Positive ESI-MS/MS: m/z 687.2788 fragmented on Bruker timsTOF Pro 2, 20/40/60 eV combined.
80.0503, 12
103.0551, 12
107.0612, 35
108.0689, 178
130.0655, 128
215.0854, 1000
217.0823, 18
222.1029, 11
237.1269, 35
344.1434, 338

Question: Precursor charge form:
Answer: [2M+H]+
Question: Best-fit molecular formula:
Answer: C18H21N3O2S
Question: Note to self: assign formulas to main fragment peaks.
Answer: 130.0655 C9H8N+, 108.0689 C6H8N2+, 107.0612 C6H7N2+
Question: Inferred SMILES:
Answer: CCCS(=O)(=O)Nc1cccc(NC(C)c2cccc(C#N)c2)c1
